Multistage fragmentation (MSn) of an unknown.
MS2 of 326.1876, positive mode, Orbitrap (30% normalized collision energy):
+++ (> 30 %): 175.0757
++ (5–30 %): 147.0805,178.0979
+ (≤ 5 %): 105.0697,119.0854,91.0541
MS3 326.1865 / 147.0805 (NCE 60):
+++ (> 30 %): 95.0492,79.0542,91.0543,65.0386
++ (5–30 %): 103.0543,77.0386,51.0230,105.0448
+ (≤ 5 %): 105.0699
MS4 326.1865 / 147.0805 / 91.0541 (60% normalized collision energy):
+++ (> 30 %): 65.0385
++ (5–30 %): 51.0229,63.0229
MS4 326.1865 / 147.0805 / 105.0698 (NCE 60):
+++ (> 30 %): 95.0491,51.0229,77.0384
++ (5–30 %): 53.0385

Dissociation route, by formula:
C19H24N3O2+, minus C9H13N3O gives C10H11O+, minus C3H4O gives C7H7+
C19H24N3O2+, minus C9H13N3O gives C10H11O+, minus C2H2O gives C8H9+
Precursor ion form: [M+H]+
Give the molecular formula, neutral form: C19H23N3O2
Annotation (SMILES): O=C(c1cc(C2CC2)oc1C1CC1)N1CCCC(c2ccn[nH]2)C1
